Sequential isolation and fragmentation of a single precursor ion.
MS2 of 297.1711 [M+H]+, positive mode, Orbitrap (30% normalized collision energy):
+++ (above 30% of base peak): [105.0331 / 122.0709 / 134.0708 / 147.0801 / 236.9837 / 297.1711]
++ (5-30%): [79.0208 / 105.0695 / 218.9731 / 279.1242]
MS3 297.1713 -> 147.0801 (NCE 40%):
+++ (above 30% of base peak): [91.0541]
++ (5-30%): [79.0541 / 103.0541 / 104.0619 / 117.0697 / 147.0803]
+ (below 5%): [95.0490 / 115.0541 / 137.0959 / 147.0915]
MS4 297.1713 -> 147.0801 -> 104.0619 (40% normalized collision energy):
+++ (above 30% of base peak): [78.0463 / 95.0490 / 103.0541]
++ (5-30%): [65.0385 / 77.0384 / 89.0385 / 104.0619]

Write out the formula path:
C17H21N4O+ -(C7H10N4)-> C10H11O+ -(C2H3O)-> C8H8+
Question: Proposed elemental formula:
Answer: C17H20N4O
Question: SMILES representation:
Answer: CC(C)c1ccc(C(=O)N2CCc3nc(N)ncc3C2)cc1
